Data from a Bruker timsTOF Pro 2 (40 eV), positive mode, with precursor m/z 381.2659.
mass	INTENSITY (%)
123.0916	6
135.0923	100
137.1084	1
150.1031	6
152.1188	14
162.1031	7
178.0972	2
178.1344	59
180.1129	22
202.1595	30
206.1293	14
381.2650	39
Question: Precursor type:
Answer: [M+H]+
Question: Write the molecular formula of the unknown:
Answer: C23H32N4O
Question: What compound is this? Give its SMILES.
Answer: CC(C(=O)NCc1cnc2n1CCCC2)N1CCC(Cc2ccccc2)CC1
